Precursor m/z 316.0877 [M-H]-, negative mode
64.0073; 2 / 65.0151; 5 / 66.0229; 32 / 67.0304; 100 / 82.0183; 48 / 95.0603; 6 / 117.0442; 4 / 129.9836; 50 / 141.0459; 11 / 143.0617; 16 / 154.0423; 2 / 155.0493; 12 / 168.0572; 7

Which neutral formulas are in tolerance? C14H15N5O2S (+1.0 ppm), C13H17ClFN3O3 (+2.3 ppm), C11H13F2N5O4 (+4.5 ppm), C14H20FNO2S2 (+9.5 ppm); 54 CHNOPSFCl formulas within 10 ppm
Proposed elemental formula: C14H15N5O2S
Ion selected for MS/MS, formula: C14H14N5O2S-
Key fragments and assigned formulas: 168.0572 C10H6N3-; 67.0304 C3H3N2-; 66.0229 C3H2N2-
Top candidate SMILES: Cc1cc(C)n(-c2ccccc2NS(=O)(=O)c2cn[nH]c2)n1
Instrument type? Bruker timsTOF Pro 2
Energy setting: 60 eV
Collision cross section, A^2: 169.9
